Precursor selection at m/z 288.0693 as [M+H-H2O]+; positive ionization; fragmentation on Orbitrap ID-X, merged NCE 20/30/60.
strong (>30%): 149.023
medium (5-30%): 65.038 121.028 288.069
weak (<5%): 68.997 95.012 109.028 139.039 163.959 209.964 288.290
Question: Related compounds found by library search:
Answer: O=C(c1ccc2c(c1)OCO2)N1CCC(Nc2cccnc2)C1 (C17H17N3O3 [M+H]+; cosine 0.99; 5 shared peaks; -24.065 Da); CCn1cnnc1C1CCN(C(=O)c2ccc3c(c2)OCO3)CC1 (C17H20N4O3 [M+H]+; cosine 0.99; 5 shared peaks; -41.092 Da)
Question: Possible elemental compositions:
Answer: C9H14F3NO7 (+1.2 ppm), C15H15NO4S (+1.3 ppm), C13H17F2NOS2 (+2.1 ppm), C10H13ClF5N3 (+2.5 ppm), C10H10F3N5O3 (-3.2 ppm); 26 CHNOPSFCl formulas within 5 ppm
Question: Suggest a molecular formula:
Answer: C15H15NO4S
Question: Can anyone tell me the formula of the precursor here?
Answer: C15H14NO3S+
Question: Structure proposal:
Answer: CC(O)(CNC(=O)c1ccc2c(c1)OCO2)c1cccs1
